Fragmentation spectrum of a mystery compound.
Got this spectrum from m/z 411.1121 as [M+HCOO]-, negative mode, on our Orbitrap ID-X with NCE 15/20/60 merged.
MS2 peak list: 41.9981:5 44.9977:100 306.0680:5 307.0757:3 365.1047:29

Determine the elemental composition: C21H19ClN2O2
Any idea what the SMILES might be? COc1ccc(Cc2ccc(NC(N)=O)cc2)cc1-c1cccc(Cl)c1
